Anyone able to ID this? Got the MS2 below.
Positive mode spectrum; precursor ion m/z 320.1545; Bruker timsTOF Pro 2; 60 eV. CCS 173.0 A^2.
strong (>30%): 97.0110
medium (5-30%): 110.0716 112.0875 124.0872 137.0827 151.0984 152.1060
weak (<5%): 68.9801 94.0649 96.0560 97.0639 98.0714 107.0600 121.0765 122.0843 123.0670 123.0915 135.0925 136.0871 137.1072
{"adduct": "[M+H]+", "neutral_mass": "319.1467", "precursor_ion": "C15H22N5OS+", "fragments": "151.0984 C7H11N4+; 137.0827 C6H9N4+; 124.0872 C6H10N3+; 110.0716 C5H8N3+; 97.0110 C5H5S+", "formula": "C15H21N5OS", "rdbe": "8", "groups": "amide, tertiary amine, thiophene", "smiles": "c1ccc(CN(C)C(=O)CN2CCn3c(CC)nnc3C2)s1"}
